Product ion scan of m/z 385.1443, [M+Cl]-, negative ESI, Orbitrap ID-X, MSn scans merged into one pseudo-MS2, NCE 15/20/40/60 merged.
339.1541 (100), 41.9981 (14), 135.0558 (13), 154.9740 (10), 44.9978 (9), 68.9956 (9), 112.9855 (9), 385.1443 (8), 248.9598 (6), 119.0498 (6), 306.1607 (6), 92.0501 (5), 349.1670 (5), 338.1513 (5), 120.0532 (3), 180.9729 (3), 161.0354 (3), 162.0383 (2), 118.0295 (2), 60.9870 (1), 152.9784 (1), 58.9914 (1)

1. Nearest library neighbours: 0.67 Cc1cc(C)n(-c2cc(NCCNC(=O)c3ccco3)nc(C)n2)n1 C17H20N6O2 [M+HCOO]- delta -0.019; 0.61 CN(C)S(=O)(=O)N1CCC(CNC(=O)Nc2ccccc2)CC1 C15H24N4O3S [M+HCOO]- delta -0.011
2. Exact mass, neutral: 350.1743
3. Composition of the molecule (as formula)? C20H22N4O2
4. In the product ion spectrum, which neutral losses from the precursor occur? ClH (hydrogen chloride) to 349.1670
5. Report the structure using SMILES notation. CC(NC(=O)C(Cc1c[nH]c2ccccc12)NC(N)=O)c1ccccc1
